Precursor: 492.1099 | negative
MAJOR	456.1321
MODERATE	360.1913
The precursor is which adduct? [M+Cl]-
Exact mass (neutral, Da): 457.1404
Write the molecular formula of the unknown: C23H24ClN3O5
Calculated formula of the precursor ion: C23H24Cl2N3O5-
What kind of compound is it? Indolecarboxylic acids and derivatives
Name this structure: Ingliforib
Please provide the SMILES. O=C(NC(Cc1ccccc1)C(O)C(=O)N1CC(O)C(O)C1)c1cc2cc(Cl)ccc2[nH]1
Instrument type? Orbitrap ID-X
Which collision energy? NCE 15
